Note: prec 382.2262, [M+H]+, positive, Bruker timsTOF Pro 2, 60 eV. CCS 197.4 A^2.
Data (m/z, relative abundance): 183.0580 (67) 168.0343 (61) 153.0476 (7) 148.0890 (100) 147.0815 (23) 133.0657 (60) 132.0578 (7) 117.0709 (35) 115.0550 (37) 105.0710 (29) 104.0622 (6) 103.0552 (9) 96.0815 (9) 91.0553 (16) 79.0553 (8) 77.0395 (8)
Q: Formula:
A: C20H32ClN3O2
Q: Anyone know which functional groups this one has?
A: amide, methoxy, secondary amine, tertiary amine, benzene ring, piperidine, aryl chloride
Q: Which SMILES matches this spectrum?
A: c1c(C(C)NC2CCN(CC(=O)NCCC)CC2)cc(Cl)c(OC)c1C
